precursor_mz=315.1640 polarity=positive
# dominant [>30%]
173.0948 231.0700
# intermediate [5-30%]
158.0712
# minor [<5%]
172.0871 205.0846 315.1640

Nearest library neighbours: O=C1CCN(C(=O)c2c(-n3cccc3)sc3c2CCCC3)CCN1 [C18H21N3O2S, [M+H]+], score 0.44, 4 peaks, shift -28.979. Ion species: [M+H]+. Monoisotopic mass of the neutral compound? 314.1565. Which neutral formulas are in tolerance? C17H22N4S (+0.7 ppm), C12H25F2N2O3P (-1.2 ppm), C13H27FO5S (+1.3 ppm), C13H25ClF2N2O2 (-1.7 ppm), C15H24FN2O2P (+2.5 ppm); 16 CHNOPSFCl formulas within 5 ppm. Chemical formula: C17H22N4S. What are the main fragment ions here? 231.0700 C11H11N4S+. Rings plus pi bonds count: 9. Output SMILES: CCCCCCSc1nnc2c(n1)[nH]c1ccc(CC)cc12. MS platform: Orbitrap ID-X. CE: NCE 45.
